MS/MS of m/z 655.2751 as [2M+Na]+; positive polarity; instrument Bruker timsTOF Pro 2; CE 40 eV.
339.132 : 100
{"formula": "C17H20N2O4", "precursor_ion": "C34H40N4NaO8+", "fragments": "339.132 C17H20N2NaO4+", "rdbe": "9"}
